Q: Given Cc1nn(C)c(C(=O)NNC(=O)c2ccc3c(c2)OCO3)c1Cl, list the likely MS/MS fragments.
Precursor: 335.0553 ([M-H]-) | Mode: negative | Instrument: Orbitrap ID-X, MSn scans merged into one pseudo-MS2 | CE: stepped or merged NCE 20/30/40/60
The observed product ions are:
strong (>30%): 41.998 205.025
medium (5-30%): 96.057 335.054
weak (<5%): 161.036
